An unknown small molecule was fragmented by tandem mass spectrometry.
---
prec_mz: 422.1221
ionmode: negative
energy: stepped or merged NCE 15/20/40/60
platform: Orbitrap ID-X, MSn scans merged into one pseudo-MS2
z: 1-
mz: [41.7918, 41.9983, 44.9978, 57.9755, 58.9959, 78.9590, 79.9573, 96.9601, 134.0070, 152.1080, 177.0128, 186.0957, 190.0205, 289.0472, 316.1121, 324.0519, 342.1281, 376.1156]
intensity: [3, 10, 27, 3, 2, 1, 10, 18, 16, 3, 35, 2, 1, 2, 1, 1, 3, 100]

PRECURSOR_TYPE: [M+HCOO]-
Formula: C18H23N3O2S2
Substructures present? amide; tertiary amine; thioether; benzene ring; morpholine; thiazole
Which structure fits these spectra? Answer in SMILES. O=C(NCC1(N2CCOCC2)CCSCC1)c1ccc2ncsc2c1
